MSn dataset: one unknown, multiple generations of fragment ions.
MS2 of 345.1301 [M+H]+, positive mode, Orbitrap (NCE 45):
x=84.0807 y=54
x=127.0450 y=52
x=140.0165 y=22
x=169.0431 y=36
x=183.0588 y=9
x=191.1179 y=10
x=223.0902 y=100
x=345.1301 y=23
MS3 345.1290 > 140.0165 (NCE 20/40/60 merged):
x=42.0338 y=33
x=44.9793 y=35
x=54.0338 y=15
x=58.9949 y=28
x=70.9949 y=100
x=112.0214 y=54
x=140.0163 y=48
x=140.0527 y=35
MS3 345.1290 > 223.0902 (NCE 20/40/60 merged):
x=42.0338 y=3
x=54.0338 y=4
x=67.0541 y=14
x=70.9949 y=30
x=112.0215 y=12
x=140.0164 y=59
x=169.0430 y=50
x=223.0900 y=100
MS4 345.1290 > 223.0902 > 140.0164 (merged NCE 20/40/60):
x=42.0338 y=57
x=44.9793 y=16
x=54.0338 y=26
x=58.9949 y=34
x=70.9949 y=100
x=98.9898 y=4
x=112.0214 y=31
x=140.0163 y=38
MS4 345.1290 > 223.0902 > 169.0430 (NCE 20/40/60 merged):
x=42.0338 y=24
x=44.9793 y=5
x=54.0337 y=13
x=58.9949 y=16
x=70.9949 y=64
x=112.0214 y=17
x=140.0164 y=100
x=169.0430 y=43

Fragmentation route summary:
C15H25N2O3S2+ -(C9H19NO2S)-> C6H6NOS+
C15H25N2O3S2+ -(C4H10O2S)-> C11H15N2OS+ -(C5H9N)-> C6H6NOS+
C15H25N2O3S2+ -(C4H10O2S)-> C11H15N2OS+ -(C4H6)-> C7H9N2OS+
1. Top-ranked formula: C15H24N2O3S2
2. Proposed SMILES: Cc1nc(C)c(C(=O)N2CCC(S(=O)(=O)CC(C)C)CC2)s1
